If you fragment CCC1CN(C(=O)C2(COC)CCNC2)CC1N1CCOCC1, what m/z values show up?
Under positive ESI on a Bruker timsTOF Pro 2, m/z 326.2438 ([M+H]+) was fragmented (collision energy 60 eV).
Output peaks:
67.042 <15> / 80.050 <33> / 82.065 <75> / 83.049 <69> / 98.097 <28> / 100.076 <37> / 110.060 <100> / 112.076 <41>
